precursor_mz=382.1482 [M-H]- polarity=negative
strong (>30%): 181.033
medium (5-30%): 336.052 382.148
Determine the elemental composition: C22H25NO3S. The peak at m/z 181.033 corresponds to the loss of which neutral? C13H15NO. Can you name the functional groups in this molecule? amide, sulfone, benzene ring. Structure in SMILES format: Cc1cccc(C2(NC(=O)C3CCS(=O)(=O)c4ccccc43)CCCC2)c1. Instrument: Orbitrap ID-X. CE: 15% (normalized).
